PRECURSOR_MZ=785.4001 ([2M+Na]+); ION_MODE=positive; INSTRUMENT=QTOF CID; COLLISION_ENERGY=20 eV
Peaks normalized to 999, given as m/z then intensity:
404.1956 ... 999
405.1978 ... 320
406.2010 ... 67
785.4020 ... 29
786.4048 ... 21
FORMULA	C22H27N3O3
FRAGMENTS	404.1956 C22H27N3NaO3+
RDBE	11
